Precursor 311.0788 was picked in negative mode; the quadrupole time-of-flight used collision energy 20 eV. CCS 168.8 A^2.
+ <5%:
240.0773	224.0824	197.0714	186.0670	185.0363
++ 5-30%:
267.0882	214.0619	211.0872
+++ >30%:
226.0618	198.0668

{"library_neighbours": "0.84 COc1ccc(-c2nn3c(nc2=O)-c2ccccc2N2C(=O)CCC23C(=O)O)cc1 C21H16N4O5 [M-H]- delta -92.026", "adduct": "[M-H]-", "formula": "C15H12N4O4", "fragments": "267.0882 C14H11N4O2-; 226.0618 C12H8N3O2-; 224.0824 C13H10N3O-; 214.0619 C11H8N3O2-; 198.0668 C11H8N3O-", "rdbe": "12", "smiles": "Cc1nn2c(nc1=O)-c1ccccc1N1C(=O)CCC12C(=O)O"}
